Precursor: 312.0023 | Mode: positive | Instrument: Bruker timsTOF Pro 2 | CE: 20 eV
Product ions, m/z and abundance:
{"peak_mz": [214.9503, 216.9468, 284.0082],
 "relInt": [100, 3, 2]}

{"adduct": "[M+H-NH3]+", "neutral_mass": "328.0223", "formula": "C13H14BrFN2O2", "fragments": "214.9503 C8H5BrFO+", "smiles": "Cc1c(Br)cc(F)cc1C(=O)NC1(C(N)=O)CCC1"}
